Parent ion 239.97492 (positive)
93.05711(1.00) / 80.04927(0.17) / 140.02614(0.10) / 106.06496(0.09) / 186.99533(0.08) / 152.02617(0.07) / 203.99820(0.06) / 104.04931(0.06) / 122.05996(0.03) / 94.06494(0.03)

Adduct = [M+H]+
Formula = C8H8Cl3NO
Groups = alcohol, pyridine
Name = PETCM
Smiles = OC(Cc1ccncc1)C(Cl)(Cl)Cl
Instrument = Orbitrap ID-X
Collision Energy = 60% (normalized)
